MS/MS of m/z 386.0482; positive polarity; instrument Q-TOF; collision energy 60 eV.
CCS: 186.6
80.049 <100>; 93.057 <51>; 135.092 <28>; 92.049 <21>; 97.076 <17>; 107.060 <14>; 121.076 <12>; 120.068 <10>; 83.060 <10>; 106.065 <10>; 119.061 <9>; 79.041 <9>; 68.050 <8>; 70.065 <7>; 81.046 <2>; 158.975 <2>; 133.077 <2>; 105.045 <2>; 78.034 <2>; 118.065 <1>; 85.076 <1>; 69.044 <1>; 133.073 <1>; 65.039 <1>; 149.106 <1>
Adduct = [M+H]+
Formula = C16H17Cl2N3O2S
Smiles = O=S(=O)(c1c(Cl)cccc1Cl)N1CCN(Cc2ccncc2)CC1
Name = 1-(2,6-dichlorobenzenesulfonyl)-4-[(pyridin-4-yl)methyl]piperazine
